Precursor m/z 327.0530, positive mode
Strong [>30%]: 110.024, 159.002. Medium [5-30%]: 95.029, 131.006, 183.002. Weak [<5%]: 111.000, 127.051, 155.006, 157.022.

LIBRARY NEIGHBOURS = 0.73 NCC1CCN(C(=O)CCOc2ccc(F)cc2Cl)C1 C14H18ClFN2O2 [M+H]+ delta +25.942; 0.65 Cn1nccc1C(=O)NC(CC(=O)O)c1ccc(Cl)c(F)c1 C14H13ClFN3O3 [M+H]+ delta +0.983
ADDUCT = [M+H]+
CANDIDATE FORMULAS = C14H12ClFN2O4 (-3.8 ppm), C11H11F4N2O3P (+4.2 ppm), C9H9F3N4O6 (-5.2 ppm), C10H5F3N8O2 (-9.3 ppm); 98 CHNOPSFCl formulas within 10 ppm
FORMULA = C14H12ClFN2O4
FRAGMENTS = 183.002 C9H5ClFO+; 131.006 C6H5ClF+; 95.029 C6H4F+
GROUPS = carboxylic acid, amide, benzene ring, aryl fluoride, aryl chloride
SMILES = Cc1ocnc1C(=O)NC(CC(=O)O)c1ccc(Cl)c(F)c1
INSTRUMENT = Bruker timsTOF Pro 2
COLLISION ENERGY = 40 eV
CCS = 172.2
